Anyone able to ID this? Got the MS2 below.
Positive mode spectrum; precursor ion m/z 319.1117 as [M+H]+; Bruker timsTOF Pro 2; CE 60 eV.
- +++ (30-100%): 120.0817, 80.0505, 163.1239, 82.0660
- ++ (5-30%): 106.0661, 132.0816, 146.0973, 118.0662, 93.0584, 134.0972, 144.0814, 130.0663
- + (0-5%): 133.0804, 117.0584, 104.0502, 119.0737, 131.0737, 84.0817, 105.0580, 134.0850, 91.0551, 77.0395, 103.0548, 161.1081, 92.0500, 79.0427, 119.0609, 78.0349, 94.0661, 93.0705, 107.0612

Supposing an [M+H]+ ion, M works out to 319.1117 - 1.0073 = 318.1044 Da.
There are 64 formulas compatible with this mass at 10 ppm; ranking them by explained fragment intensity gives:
C16H18N2O3S +1.9 ppm, 100%
C11H13F3N6O2 -2.5 ppm, 100%
C14H20F2N2S2 +2.6 ppm, 100%
C13H16F2N2O5 +5.3 ppm, 100%
C14H15FN6S -5.9 ppm, 100%
The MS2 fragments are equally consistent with C16H18N2O3S and with C11H13F3N6O2; C16H18N2O3S is the formula (+1.9 ppm, RDBE 9).
Which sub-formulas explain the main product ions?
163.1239 C10H15N2+, loss of C6H4O3S
120.0817 C8H10N+, loss of C8H9NO3S
106.0661 C7H8N+, loss of C9H11NO3S
82.0660 C5H8N+, loss of C11H11NO3S
80.0505 C5H6N+, loss of C11H13NO3S
Solution: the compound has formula C16H18N2O3S and SMILES O=S(=O)(c1ccccc1O)N1CCC(c2ccncc2)CC1.
